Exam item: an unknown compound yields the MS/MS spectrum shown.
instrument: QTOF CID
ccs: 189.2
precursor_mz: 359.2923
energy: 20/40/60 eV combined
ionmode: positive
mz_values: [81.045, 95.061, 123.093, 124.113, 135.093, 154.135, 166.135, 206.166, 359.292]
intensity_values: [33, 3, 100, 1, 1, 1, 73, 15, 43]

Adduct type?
[M+H]+
Monoisotopic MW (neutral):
358.2845
Parent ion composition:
C20H35N6+
Note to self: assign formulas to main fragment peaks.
206.166 C12H20N3+, 166.135 C9H16N3+, 123.093 C7H11N2+, 95.061 C5H7N2+, 81.045 C4H5N2+
What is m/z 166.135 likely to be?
C9H16N3+
Lost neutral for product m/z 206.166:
C8H15N3
Deduce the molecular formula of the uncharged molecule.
C20H34N6
What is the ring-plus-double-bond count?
7
Functional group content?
tertiary amine, piperidine, imidazole, pyrazole
SMILES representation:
CCN1CCCC(CN(C)Cc2nccn2C(C)C)C1c1cnn(C)c1
